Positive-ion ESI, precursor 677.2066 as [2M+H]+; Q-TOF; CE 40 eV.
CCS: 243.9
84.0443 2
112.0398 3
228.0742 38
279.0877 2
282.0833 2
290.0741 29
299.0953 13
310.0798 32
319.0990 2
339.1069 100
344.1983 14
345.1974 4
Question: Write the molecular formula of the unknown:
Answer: C15H13F3N4O2
Question: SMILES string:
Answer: O=C1CC(C(=O)Nc2cnn(-c3ccccc3)c2C(F)(F)F)CN1
